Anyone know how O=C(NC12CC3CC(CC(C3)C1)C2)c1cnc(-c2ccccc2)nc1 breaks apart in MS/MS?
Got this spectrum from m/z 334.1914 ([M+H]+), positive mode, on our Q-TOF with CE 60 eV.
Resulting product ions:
77.039|23 [C6H5+], 79.055|30 [C6H7+], 93.071|51 [C7H9+], 104.051|31, 107.086|35 [C8H11+], 135.118|58 [C10H15+], 157.077|84 [C10H9N2+], 200.083|100 [C11H10N3O+]
